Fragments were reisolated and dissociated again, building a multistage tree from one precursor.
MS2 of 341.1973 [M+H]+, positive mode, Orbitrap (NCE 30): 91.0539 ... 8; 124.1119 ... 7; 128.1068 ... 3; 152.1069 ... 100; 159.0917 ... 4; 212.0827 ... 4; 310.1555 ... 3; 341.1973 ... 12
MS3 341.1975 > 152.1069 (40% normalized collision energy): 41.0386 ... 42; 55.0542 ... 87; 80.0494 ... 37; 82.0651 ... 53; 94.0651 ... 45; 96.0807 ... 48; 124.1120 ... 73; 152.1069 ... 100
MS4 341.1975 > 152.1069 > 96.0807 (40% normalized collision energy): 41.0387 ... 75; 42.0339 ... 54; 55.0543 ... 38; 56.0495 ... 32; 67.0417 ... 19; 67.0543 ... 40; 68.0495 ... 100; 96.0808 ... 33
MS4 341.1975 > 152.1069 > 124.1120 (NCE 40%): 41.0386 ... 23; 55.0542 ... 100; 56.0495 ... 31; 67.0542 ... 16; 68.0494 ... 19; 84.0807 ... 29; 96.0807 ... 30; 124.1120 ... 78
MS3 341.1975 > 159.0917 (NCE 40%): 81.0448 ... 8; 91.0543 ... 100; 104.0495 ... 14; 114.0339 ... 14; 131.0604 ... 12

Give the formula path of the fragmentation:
C19H25N4O2+ -(C10H11N3O)-> C9H14NO+ -(C3H4O)-> C6H10N+
C19H25N4O2+ -(C10H11N3O)-> C9H14NO+ -(CO)-> C8H14N+
C19H25N4O2+ -(C9H14N2O2)-> C10H11N2+
{"formula": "C19H24N4O2", "smiles": "CNC(=O)c1cc2cc(NC(=O)C3CCN(C4CC4)CC3)ccc2[nH]1"}
